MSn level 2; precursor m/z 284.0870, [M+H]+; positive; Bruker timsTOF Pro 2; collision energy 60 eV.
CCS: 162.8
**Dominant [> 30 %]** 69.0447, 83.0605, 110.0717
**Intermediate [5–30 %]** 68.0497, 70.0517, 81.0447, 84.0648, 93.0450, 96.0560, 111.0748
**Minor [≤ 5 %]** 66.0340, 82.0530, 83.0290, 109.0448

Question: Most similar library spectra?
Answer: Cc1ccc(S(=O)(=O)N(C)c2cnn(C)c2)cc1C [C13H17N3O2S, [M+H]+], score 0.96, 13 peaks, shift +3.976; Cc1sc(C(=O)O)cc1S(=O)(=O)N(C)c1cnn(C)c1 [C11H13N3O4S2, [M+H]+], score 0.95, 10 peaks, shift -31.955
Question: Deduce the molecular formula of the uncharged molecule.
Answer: C12H14FN3O2S
Question: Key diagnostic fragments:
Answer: 109.0448 = fluorobenzyl
Question: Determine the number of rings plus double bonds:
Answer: 7
Question: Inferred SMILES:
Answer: c1cc(F)cc(S(=O)(=O)N(C)c2cnn(C)c2)c1C
